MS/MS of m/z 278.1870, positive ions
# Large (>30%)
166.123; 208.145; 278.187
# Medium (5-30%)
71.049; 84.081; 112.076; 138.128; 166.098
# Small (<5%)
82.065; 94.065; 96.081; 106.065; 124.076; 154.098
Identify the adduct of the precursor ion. [M+H]+
What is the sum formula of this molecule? C15H23N3O2
Do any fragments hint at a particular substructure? 84.081 = tetrahydropyridinium (piperidine type)
Please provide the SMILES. C1COC(c2noc(C3CCN(CC4CC4)CC3)n2)C1
Which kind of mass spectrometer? Bruker timsTOF Pro 2
CE: stepped 20/40/60 eV
CCS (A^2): 162.4
